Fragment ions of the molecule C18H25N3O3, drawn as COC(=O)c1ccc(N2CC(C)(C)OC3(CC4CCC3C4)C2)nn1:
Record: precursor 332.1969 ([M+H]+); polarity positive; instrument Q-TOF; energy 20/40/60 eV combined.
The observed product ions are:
332.199 / 1.00 C18H26N3O3+
314.187 / 0.11 C18H24N3O2+
300.171 / 0.53 C17H22N3O2+
272.165 / 0.28
208.108 / 0.06 C10H14N3O2+
91.055 / 0.05 C7H7+
79.055 / 0.13 C6H7+
77.039 / 0.06 C6H5+
Collision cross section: 182.0
